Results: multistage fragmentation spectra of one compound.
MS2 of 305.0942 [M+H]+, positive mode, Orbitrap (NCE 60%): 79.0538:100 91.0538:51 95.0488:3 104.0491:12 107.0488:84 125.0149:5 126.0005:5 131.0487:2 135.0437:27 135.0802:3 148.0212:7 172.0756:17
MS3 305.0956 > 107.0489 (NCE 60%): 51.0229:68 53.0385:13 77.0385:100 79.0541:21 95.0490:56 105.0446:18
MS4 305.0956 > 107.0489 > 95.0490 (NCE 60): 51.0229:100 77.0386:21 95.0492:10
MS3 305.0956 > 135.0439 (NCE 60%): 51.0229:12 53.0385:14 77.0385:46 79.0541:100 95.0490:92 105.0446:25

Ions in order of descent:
C15H17N2O3S+ -(C8H10N2O2S)-> C7H7O+ -(C)-> C6H7O+
C15H17N2O3S+ -(C7H10N2OS)-> C8H7O2+
formula: C15H16N2O3S
name: ETHYL 2-[(4-HYDROXY-6-METHYLPYRIMIDIN-2-YL)SULFANYL]-2-PHENYLACETATE
smiles: CCOC(=O)C(Sc1nc(=O)cc(C)[nH]1)c1ccccc1
